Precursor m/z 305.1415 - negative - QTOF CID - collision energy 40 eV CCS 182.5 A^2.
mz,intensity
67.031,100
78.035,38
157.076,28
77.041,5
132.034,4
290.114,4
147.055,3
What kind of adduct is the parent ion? [M-H]-. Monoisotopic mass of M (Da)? 306.1481. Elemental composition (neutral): C18H18N4O. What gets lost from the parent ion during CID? CH3 (a methyl radical) to 290.114. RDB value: 12. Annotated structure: CC(NC(=O)c1ccc(Cn2cccn2)cc1)c1ccncc1.
